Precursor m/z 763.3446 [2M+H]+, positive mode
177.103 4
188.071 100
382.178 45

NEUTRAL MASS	381.1689
FORMULA	C21H23N3O4
SMILES	O=C(NC1CCN(C(=O)c2ccco2)CC1)c1ccc(N2CCCC2=O)cc1
INSTRUMENT	Bruker timsTOF Pro 2
COLLISION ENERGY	40 eV
CCS	267.2
